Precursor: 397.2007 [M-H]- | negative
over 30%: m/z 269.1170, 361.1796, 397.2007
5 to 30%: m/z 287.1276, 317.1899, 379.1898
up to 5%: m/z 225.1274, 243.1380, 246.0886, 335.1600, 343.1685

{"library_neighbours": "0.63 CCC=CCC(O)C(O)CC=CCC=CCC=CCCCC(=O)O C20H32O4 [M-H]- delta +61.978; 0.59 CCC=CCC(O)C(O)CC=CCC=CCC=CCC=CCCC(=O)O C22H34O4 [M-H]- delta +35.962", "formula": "C24H30O5", "fragments": "379.1898 C24H27O4-; 361.1796 C24H25O3-; 317.1899 C23H25O-; 287.1276 C17H19O4-; 269.1170 C17H17O3-; 246.0886 C14H14O4-; 243.1380 C16H19O2-", "class": "Lipids and lipid-like molecules > Fatty Acyls > Fatty alcohols", "smiles": "CC#CCC(C)C(O)C=CC1C(O)CC2Oc3c(CCCC(=O)O)cccc3C21", "name": "beraprost", "instrument": "Orbitrap ID-X", "collision_energy": "20% (normalized)"}
